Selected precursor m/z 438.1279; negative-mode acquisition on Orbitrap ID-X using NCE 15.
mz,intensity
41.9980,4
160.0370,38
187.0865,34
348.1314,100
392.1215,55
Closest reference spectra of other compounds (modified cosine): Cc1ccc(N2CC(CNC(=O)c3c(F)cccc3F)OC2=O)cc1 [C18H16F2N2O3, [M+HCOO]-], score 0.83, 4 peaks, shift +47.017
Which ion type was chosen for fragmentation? [M+HCOO]-
Which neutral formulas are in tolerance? C9H16F5N9O3 (+0.2 ppm), C19H18F3N3O3 (-0.8 ppm), C10H20F4N7O3P (-1.1 ppm), C12H27NO11S (-2.0 ppm), C15H20N7O4P (-4.4 ppm); 72 CHNOPSFCl formulas within 5 ppm
Write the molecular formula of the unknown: C19H18F3N3O3
Can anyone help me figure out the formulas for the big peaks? 392.1215 C19H17F3N3O3-; 348.1314 C18H17F3N3O-; 41.9980 CNO-
Which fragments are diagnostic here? 41.9980 = cyanate
Structural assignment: Cc1ccc(N2CC(CNC(=O)Nc3ccccc3C(F)(F)F)OC2=O)cc1
